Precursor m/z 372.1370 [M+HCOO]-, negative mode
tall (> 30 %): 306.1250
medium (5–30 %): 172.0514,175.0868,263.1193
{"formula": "C18H18FN3O2", "fragments": "306.1250 C18H16N3O2-, 263.1193 C17H15N2O-, 175.0868 C10H11N2O-, 172.0514 C9H6N3O-", "groups": "alcohol; nitrile; urea; benzene ring; aryl fluoride", "smiles": "N#Cc1ccc(F)c(CNC(=O)NC(CO)Cc2ccccc2)c1", "instrument": "Bruker timsTOF Pro 2", "collision_energy": "20 eV", "ccs": "190.2"}
